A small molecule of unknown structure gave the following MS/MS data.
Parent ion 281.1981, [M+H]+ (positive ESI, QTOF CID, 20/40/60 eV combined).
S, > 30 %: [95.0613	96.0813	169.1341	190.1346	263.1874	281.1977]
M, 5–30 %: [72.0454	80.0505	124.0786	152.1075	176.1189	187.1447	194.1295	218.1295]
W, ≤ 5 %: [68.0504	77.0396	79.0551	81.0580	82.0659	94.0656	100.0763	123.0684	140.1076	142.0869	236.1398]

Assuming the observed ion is [M+H]+, M is 281.1981 - 1.0073 = 280.1908 Da.
8 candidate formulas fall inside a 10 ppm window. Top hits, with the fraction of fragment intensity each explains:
C14H24N4O2 +3.2 ppm, 70%
C9H25ClN8 +6.3 ppm, 6%
C9H22F2N8 -9.7 ppm, 30%
Under C14H24N4O2, m/z 263.1874 reads as C14H23N4O+; under C9H22F2N8 it has no valid formula.
Consensus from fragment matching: C14H24N4O2 (+3.2 ppm error, RDBE 5).
Peak-by-peak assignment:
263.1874 C14H23N4O+, loss of water (H2O)
218.1295 C12H16N3O+, loss of C2H9NO
190.1346 C11H16N3+, loss of C3H9NO2
187.1447 C9H19N2O2+, loss of C5H6N2
176.1189 C10H14N3+, loss of C4H11NO2
169.1341 C9H17N2O+, loss of C5H8N2O
152.1075 C9H14NO+, loss of C5H11N3O
96.0813 C6H10N+, loss of C8H15N3O2
95.0613 C5H7N2+, loss of C9H18N2O2
The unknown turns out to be 2-{3-hydroxy-1-[(4-methyl-1H-pyrazol-3-yl)methyl]piperidin-3-yl}-N,N-dimethylacetamide; its formula is C14H24N4O2 and its SMILES is Cc1c[nH]nc1CN1CCCC(O)(CC(=O)N(C)C)C1.
